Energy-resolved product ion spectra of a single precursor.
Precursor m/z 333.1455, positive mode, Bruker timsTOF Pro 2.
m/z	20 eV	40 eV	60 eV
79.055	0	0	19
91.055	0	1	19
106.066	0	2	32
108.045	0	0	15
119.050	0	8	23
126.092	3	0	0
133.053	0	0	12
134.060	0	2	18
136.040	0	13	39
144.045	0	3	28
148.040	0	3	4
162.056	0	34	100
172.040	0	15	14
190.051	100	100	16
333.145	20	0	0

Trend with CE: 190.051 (C10H8NO3+) dominant early, 162.056 (C9H8NO2+) dominant late.
adduct: [M+H]+
formula: C17H20N2O5
smiles: CC1Oc2c(cccc2C(=O)N2CC(C(=O)O)CCC2C)NC1=O
